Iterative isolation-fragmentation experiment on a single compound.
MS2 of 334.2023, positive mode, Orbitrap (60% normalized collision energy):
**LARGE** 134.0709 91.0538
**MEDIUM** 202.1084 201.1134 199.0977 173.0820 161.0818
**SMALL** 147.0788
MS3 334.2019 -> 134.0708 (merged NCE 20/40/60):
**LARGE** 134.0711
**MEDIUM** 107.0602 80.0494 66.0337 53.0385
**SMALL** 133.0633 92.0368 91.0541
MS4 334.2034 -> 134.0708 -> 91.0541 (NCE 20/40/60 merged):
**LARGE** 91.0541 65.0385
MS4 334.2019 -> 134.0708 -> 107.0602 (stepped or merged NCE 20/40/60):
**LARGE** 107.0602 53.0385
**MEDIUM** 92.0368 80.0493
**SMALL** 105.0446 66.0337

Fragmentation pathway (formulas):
C20H24N5+ -(C13H16N2)-> C7H8N3+ -(HN3)-> C7H7+
C20H24N5+ -(C13H16N2)-> C7H8N3+ -(CHN)-> C6H7N2+
Q: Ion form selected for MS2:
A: [M+H]+
Q: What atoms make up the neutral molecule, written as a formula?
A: C20H23N5
Q: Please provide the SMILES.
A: Cc1cc2ncnc(N3CC4CN(Cc5ccccc5)CC4C3)c2[nH]1
Q: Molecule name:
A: 2-benzyl-5-{6-methyl-5H-pyrrolo[3,2-d]pyrimidin-4-yl}-octahydropyrrolo[3,4-c]pyrrole
